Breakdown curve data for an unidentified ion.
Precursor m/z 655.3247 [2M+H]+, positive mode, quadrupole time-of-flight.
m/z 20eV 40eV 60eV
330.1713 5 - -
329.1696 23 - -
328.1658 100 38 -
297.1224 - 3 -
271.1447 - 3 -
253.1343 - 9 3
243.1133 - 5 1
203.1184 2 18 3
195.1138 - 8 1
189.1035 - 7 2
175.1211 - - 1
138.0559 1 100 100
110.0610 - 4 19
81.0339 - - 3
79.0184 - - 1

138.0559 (C7H8NO2+) becomes the base peak at high energy, while 328.1658 (C18H22N3O3+) holds that role at low energy.
FRAGMENTS	328.1658 C18H22N3O3+, 203.1184 C12H15N2O+, 138.0559 C7H8NO2+, 110.0610 C6H8NO+
FORMULA	C18H21N3O3
SMILES	CNC(=O)c1ccc(CN(C)C2CCN(c3ccccc3)C2=O)o1
NAME	N-methyl-5-{[methyl(2-oxo-1-phenylpyrrolidin-3-yl)amino]methyl}furan-2-carboxamide
